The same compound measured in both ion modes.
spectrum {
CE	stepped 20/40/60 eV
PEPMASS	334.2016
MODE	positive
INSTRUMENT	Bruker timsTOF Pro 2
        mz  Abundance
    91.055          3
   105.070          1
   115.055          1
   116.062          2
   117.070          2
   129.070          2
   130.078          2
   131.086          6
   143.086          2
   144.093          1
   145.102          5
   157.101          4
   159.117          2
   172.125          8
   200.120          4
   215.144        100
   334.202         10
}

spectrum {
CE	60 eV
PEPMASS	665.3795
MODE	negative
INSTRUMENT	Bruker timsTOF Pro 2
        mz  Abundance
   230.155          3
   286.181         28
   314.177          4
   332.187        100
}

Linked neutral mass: 333.1943 from 334.2016 as [M+H]+, 333.1934 from 665.3795 as [2M-H]-
Question: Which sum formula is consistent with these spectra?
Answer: C19H27NO4
Question: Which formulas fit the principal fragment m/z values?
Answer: from the [2M-H]- precursor, 332.187 C19H26NO4-; 314.177 C19H24NO3-; 286.181 C18H24NO2-; 230.155 C15H20NO-
Question: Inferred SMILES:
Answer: CC(O)(CNC(=O)c1ccc2c(c1)C(C)(C)CCC2(C)C)C(=O)O
Question: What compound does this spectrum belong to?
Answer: 2-hydroxy-2-methyl-3-[(5,5,8,8-tetramethyl-5,6,7,8-tetrahydronaphthalen-2-yl)formamido]propanoic acid
